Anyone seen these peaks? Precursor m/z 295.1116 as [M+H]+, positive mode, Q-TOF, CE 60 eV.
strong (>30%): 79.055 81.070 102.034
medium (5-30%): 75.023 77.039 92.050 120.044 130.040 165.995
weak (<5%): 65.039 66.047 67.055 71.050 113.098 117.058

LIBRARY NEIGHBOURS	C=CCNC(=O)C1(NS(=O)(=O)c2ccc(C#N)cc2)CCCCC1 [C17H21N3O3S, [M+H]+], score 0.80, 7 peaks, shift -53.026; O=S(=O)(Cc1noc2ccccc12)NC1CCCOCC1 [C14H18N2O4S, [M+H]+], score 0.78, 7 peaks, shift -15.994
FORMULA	C14H18N2O3S
FRAGMENTS	102.034 C7H4N+, 81.070 C6H9+, 79.055 C6H7+
SMILES	COC1CCCCC1NS(=O)(=O)c1ccccc1C#N
NAME	2-cyano-N-(2-methoxycyclohexyl)benzene-1-sulfonamide
